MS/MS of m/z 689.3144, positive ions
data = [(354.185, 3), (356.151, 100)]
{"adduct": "[2M+Na]+", "formula": "C16H23N5OS", "instrument": "Bruker timsTOF Pro 2", "collision_energy": "20 eV", "ccs": "263.7"}
